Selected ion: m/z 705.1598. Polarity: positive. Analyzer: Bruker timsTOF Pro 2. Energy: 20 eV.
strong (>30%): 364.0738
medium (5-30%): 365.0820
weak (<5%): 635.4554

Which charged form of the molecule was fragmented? [2M+Na]+. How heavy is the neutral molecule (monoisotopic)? 341.0846. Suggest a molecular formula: C14H16FN3O4S. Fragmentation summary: 364.0738 C14H16FN3NaO4S+.
